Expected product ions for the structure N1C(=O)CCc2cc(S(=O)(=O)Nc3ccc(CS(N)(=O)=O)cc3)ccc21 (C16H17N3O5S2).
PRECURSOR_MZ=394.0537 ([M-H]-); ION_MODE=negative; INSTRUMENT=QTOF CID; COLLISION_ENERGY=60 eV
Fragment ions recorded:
79.9806 299 H2NO2S-
104.0503 69 C7H6N-
120.0693 36
121.0774 78
144.0456 60 C9H6NO-
145.0531 999 C9H7NO-
146.0607 530 C9H8NO-
161.0481 336
210.0228 361 C9H8NO3S-
313.0648 21 C16H13N2O3S-
CCS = 193.4
